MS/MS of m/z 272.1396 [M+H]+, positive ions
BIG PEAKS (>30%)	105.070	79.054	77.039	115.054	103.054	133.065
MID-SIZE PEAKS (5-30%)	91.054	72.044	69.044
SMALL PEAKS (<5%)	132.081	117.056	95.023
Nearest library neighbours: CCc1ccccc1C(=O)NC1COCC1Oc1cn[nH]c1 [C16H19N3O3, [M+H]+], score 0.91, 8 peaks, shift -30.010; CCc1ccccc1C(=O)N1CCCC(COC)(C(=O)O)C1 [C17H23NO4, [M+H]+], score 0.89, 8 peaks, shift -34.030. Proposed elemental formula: C15H17N3O2. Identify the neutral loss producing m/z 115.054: C6H11N3O2. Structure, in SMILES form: C1c2ccccc2C(NC(=O)CCn2ccnc2)C1O. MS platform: Bruker timsTOF Pro 2. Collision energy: 60 eV. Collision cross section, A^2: 164.2.
